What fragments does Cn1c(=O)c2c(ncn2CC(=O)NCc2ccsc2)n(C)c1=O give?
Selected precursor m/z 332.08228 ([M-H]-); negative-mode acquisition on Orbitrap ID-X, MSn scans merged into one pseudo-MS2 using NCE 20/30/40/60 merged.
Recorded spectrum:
pk 41.99837 82 <CNO->
pk 65.99846 108
pk 79.01756 131
pk 79.03014 158
pk 94.04109 111
pk 107.01256 73
pk 122.03602 281
pk 135.00745 78
pk 135.03126 72 <C5H3N4O->
pk 136.05111 117
pk 138.00172 60 <C6H4NOS->
pk 164.03392 422 <C6H4N4O2->
pk 177.04172 45 <C7H5N4O2->
pk 178.04963 45 <C7H6N4O2->
pk 179.05724 999 <C7H7N4O2->
pk 193.07290 128 <C8H9N4O2->
